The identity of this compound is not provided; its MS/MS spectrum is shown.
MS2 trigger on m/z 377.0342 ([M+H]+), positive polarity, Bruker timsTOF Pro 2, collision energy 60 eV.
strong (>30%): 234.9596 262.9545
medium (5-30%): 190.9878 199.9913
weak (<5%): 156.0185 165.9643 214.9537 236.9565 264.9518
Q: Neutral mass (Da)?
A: 376.0260
Q: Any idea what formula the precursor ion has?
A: C15H13ClF3N2O2S+
Q: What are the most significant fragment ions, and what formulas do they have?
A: 262.9545 C10H3ClF3OS+; 234.9596 C9H3ClF3S+
Q: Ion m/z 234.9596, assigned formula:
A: C9H3ClF3S+
Q: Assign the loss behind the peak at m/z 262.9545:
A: C5H10N2O
Q: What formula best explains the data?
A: C15H12ClF3N2O2S
Q: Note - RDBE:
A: 9
Q: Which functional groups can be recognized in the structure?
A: amide, benzene ring, pyrrolidine, thiophene, trifluoromethyl, aryl chloride
Q: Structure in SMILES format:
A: NC(=O)C1CCN(C(=O)c2sc3cc(C(F)(F)F)ccc3c2Cl)C1
